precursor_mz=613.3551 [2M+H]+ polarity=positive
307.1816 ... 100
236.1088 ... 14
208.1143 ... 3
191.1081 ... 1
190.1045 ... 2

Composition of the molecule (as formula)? C17H23FN2O2. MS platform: Bruker timsTOF Pro 2. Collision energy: stepped 20/40/60 eV. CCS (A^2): 249.0.
